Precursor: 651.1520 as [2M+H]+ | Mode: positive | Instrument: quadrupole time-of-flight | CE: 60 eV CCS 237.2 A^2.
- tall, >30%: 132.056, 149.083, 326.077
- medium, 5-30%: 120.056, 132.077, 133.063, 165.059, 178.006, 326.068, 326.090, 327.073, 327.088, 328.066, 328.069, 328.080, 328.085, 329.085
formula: C16H12ClN5O
precursor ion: C32H25Cl2N10O2+
groups: amide; benzene ring; pyridine; indole; aryl chloride
smiles: n1nc2ccccn2c1CNC(=O)c1[nH]c2ccccc2c1Cl
